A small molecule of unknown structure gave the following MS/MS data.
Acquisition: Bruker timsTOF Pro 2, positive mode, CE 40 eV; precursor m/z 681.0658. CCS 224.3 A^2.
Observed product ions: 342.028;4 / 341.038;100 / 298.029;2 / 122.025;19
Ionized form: [2M+H]+. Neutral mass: 340.0285. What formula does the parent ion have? C28H27Cl2N4O8S2+. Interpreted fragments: 122.025 C6H4NO2+. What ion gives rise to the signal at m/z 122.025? C6H4NO2+. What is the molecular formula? C14H13ClN2O4S. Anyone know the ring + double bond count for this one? 9. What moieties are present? amide, sulfone, benzene ring, pyridine, aryl chloride. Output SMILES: CS(=O)(=O)c1ccc(CNC(=O)c2ncccc2O)cc1Cl. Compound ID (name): N-[(3-chloro-4-methanesulfonylphenyl)methyl]-3-hydroxypyridine-2-carboxamide.
